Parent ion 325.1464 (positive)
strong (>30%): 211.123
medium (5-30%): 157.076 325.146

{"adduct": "[M+H]+", "candidate_formulas": "C20H21ClN2 (-0.6 ppm), C18H17FN4O (+1.5 ppm), C15H18F2N4O2 (-2.0 ppm), C18H25FS2 (+2.9 ppm); 22 CHNOPSFCl formulas within 5 ppm", "formula": "C18H17FN4O", "fragments": "211.123 C14H15N2+; 157.076 C10H9N2+", "rdbe": "12", "groups": "benzene ring; pyridine; piperidine; pyrimidine; aryl fluoride", "smiles": "Fc1cnc(OC2CCN(c3ccc4ccccc4n3)CC2)nc1", "instrument": "Orbitrap ID-X", "collision_energy": "NCE 20%"}
